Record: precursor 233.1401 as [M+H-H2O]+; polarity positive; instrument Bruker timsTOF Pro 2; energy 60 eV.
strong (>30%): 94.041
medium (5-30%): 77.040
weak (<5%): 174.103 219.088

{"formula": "C12H18N4O2", "rdbe": "6", "smiles": "n1ccnc(C(=O)NCC2CCCCC2O)c1N"}
